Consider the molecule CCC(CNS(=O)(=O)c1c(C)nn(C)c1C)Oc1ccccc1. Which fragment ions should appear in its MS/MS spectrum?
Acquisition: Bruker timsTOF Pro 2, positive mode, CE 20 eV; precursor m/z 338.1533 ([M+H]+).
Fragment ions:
| m/z | rel. int. |
|---|---|
| 173.038 | 100 |
| 190.065 | 8 |
| 202.065 | 18 |
| 244.112 | 14 |
| 267.081 | 5 |
| 338.154 | 37 |
